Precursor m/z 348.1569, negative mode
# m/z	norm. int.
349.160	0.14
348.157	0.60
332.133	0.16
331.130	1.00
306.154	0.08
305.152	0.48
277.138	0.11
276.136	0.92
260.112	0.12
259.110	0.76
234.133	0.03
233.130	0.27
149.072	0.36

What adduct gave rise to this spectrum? [M-H]-. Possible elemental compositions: C17H23N3O5 (+1.2 ppm), C18H27N3S2 (-1.3 ppm), C15H28FN3OS2 (-4.6 ppm); 51 CHNOPSFCl formulas within 10 ppm. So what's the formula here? C17H23N3O5. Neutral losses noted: H3N (ammonia) to 331.130; CHNO (isocyanic acid) to 305.152. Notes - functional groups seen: carboxylic acid, amide, urea, benzene ring. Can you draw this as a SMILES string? NC(=O)NCc1ccc(C(=O)N(CCC(=O)O)CC2CCCO2)cc1. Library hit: 3-(1-{4-[(carbamoylamino)methyl]phenyl}-N-[(oxolan-2-yl)methyl]formamido)propanoic acid. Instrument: Bruker timsTOF Pro 2. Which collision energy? stepped 20/40/60 eV. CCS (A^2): 181.8.
